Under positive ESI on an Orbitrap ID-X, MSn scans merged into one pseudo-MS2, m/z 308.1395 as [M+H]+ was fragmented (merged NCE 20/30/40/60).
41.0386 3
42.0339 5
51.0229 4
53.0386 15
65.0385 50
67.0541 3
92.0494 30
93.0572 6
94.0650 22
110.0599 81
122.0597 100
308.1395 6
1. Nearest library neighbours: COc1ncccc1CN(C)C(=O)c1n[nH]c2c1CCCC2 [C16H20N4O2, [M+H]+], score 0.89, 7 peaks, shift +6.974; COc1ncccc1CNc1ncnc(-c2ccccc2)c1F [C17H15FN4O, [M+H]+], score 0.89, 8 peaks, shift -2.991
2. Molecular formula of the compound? C18H17N3O2
3. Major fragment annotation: 122.0597 C7H8NO+; 110.0599 C6H8NO+; 94.0650 C6H8N+; 93.0572 C6H7N+; 92.0494 C6H6N+
4. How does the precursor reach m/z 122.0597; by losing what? C11H10N2O
5. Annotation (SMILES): COc1ncccc1CN(C)C(=O)c1nccc2ccccc12
6. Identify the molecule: N-[(2-METHOXYPYRIDIN-3-YL)METHYL]-N-METHYLISOQUINOLINE-1-CARBOXAMIDE
